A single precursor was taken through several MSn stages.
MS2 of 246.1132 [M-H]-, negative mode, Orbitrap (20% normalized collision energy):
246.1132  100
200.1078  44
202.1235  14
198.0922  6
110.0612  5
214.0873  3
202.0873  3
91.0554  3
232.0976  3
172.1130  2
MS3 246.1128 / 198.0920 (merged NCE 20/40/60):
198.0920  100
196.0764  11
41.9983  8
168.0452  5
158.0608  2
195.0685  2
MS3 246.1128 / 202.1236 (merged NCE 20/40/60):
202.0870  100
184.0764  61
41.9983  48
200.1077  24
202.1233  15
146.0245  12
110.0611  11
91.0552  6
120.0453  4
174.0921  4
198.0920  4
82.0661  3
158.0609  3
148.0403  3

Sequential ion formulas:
C14H16NO3-, minus CH4O2 gives C13H12NO-
C14H16NO3-, minus CO2 gives C13H16NO-
What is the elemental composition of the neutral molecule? C14H17NO3. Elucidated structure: OC(=O)C1CCCCN1C(=O)c1cccc(C)c1. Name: 1-(3-METHYLBENZOYL)PIPERIDINE-2-CARBOXYLIC ACID.
